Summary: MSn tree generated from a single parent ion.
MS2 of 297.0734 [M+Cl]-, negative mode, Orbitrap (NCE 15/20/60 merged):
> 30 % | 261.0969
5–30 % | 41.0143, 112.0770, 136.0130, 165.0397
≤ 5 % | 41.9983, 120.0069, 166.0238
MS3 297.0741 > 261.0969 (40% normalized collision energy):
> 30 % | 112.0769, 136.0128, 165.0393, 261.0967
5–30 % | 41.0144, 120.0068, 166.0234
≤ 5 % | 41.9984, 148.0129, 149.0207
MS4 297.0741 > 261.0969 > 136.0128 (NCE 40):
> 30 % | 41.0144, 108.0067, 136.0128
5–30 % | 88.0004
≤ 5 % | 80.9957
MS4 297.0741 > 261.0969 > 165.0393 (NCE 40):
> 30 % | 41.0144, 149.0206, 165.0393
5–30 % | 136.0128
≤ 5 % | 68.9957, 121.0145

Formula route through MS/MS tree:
C10H13ClF3N4O- -(ClH)-> C10H12F3N4O- -(C7H11NO)-> C3HF3N3-
C10H13ClF3N4O- -(ClH)-> C10H12F3N4O- -(C6H8O)-> C4H4F3N4-
- Molecular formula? C10H13F3N4O
- Can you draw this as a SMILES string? O=C(NCc1nc(C(F)(F)F)n[nH]1)C1CCCC1
